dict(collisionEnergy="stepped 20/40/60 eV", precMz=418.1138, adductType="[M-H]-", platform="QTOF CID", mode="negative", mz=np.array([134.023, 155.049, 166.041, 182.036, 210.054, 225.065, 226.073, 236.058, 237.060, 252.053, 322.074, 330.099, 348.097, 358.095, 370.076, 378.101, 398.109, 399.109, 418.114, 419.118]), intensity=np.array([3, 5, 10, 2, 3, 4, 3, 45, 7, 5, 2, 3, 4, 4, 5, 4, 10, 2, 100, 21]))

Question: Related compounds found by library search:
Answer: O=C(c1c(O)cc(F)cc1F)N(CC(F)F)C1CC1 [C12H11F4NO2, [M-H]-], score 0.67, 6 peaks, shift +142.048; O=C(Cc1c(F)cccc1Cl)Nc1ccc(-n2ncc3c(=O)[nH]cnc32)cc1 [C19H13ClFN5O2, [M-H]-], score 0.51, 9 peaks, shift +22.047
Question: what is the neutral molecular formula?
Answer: C19H16F3N5O3
Question: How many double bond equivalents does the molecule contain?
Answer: 13
Question: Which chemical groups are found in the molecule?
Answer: amide; benzene ring; pyrazole; pyrimidine; trifluoromethyl
Question: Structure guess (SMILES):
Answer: c1nc2c(cnn2-c2ccc(NC(=O)C3C4CCC(O4)C3C(F)(F)F)cc2)c(=O)[nH]1
